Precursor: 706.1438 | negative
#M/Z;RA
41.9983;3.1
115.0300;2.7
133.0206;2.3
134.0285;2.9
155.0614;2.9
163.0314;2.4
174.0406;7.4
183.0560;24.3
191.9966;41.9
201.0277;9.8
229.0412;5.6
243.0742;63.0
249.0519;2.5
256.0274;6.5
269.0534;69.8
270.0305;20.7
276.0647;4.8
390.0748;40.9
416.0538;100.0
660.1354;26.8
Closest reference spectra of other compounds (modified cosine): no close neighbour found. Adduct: [M+HCOO]-. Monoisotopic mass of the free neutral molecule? 661.1452. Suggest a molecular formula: C32H23ClF3N7O4. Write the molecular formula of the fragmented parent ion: C33H24ClF3N7O6-. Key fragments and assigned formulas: 660.1354 C32H22ClF3N7O4-, 191.9966 C8H3ClN3O-, 183.0560 C11H7N2O-, 41.9983 CNO-. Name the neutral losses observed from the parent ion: CH2O2 (formic acid from the adduct) to 660.1354. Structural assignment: O=C(Nc1cccc(-c2nc(-c3ccc(NC(=O)c4cccnc4)cc3Cl)no2)c1)Nc1ccc(NC(=O)C2CC2)c(C(F)(F)F)c1. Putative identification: EGFR-IN-8. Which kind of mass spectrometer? Orbitrap ID-X, MSn scans merged into one pseudo-MS2. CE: merged NCE 15/20/40/60.
